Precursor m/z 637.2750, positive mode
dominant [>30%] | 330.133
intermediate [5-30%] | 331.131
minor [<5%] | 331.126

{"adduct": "[2M+Na]+", "neutral_mass": "307.1433", "formula": "C17H17N5O", "precursor_ion": "C34H34N10NaO2+", "instrument": "Bruker timsTOF Pro 2", "collision_energy": "stepped 20/40/60 eV", "ccs": "233.7"}
